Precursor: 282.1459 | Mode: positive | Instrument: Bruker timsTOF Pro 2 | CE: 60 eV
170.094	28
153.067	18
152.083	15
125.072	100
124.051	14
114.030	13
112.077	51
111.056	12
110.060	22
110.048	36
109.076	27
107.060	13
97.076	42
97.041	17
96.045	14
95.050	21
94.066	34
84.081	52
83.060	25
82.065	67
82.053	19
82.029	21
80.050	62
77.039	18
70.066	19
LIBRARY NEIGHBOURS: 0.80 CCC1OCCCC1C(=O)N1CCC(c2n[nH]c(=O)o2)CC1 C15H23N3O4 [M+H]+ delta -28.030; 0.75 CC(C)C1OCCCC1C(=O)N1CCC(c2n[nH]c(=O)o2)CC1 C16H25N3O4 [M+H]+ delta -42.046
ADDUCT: [M+H]+
CANDIDATE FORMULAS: C10H20FN3O5 (-0.3 ppm), C13H19N3O4 (+3.8 ppm), C8H20ClN7O2 (+6.8 ppm), C10H23N3O4S (-8.2 ppm); 16 CHNOPSFCl formulas within 10 ppm
FORMULA: C13H19N3O4
DIAGNOSTIC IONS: 84.081 = tetrahydropyridinium (piperidine type)
SMILES: CC1OCCC1C(=O)N1CCC(c2n[nH]c(=O)o2)CC1
NAME: 5-[1-(2-methyloxolane-3-carbonyl)piperidin-4-yl]-2,3-dihydro-1,3,4-oxadiazol-2-one
